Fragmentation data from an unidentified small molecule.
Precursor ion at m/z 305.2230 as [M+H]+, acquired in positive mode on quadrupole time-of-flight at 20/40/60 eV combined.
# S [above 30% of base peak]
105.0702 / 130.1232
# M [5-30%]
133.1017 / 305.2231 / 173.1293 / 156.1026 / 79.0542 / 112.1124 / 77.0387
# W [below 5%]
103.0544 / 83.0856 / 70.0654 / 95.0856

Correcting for [M+H]+, the parent compound comes out at 305.2230 - 1.0073 = 304.2157 Da.
We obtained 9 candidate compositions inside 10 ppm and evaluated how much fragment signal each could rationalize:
C11H28N8S -0.1 ppm, 13%
C15H29FN2O3 -1.6 ppm, 34%
C18H28N2O2 +2.1 ppm, 100%
C11H25FN8O +7.2 ppm, 23%
C15H32N2O2S -9.0 ppm, 34%
Most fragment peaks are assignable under C18H28N2O2, so it is kept (+2.1 ppm, RDBE 6).
Explained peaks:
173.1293 C8H17N2O2+, loss of C10H12
156.1026 C8H14NO2+, loss of C10H15N
133.1017 C10H13+, loss of C8H16N2O2
130.1232 C7H16NO+, loss of C11H13NO
112.1124 C7H14N+, loss of C11H15NO2
105.0702 C8H9+, loss of C10H20N2O2
79.0542 C6H7+, loss of C12H22N2O2
These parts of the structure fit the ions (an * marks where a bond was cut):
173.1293 *NC(=O)N1CCC(C)(CO)CC1
156.1026 *C(=O)N1CCC(C)(CO)CC1
133.1017 *C(CC)c1ccc(C)cc1
130.1232 *N1CCC(C)(CO)CC1
Answer: C18H28N2O2, CCC(NC(=O)N1CCC(C)(CO)CC1)c1ccc(C)cc1
